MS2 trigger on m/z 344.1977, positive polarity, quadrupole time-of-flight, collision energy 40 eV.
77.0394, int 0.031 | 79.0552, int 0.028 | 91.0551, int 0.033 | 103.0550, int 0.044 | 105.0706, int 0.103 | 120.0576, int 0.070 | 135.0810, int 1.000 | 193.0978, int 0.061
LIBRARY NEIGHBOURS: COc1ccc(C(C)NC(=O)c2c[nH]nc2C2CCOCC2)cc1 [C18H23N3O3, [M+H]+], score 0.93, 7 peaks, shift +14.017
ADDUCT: [M+H]+
FORMULA: C19H25N3O3
DIAGNOSTIC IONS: 91.0551 = benzyl/tropylium; 77.0394 = phenyl
SMILES: COc1cc(CNC(=O)c2c(C)nc(C(C)(C)C)[nH]c2=O)ccc1C
